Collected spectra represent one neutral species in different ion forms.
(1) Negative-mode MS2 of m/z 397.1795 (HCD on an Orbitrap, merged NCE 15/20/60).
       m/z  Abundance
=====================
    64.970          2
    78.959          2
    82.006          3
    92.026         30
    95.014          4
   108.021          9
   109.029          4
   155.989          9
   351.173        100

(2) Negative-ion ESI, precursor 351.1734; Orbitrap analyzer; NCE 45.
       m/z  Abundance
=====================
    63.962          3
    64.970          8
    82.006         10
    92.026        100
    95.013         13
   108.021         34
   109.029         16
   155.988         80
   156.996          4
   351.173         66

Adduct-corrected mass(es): 352.1813 from 397.1795 as [M+HCOO]-, 352.1807 from 351.1734 as [M-H]-.
{"formula": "C18H28N2O3S", "fragments": "from the [M-H]- precursor, 156.996 C6H5O3S-; 155.988 C6H4O3S-; 92.026 C6H4O-; 64.970 HO2S-; 63.962 O2S-", "smiles": "CC1CCN(CCC2CCCN2S(=O)(=O)c2cccc(O)c2)CC1"}
